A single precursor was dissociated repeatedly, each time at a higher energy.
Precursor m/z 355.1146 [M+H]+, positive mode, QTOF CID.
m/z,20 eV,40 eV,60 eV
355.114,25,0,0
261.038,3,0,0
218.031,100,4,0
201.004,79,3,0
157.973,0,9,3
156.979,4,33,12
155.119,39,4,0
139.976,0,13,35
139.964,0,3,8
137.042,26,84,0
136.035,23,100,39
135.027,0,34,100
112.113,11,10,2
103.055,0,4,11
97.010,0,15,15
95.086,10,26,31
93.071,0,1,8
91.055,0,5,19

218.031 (C8H12NO2S2+) is most intense at low collision energy but is overtaken by 135.027 (C8H7S+) at high collision energy.
1. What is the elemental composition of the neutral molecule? C16H22N2O3S2
2. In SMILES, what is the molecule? CC1CC(NC(=O)NCC2=CCCCC2)c2ccsc2S1(=O)=O
